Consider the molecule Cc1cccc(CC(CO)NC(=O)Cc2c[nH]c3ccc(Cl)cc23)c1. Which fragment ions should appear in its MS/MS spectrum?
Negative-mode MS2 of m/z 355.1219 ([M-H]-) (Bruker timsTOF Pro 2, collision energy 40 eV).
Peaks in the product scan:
strong (>30%): 164.0277 [C9H7ClN-]
medium (5-30%): 207.0341 [C10H8ClN2O-] 162.0121 [C9H5ClN-] 150.0118 [C8H5ClN-] 355.1235 [C20H20ClN2O2-]
weak (<5%): 233.0498 [C12H10ClN2O-] 128.0506 [C9H6N-]
